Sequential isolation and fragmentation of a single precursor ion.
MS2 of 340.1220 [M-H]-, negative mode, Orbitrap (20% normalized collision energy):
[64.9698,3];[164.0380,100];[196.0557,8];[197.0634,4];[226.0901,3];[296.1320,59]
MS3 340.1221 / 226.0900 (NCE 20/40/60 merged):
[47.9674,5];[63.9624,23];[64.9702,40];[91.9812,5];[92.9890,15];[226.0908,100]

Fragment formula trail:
C16H22NO5S-, minus C5H6O3 gives C11H16NO2S-
Question: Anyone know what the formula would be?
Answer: C16H23NO5S
Question: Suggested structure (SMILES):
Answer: Cc1cc(C)c(S(=O)(=O)N(C)C2CCOC2)c(C)c1CC(=O)O
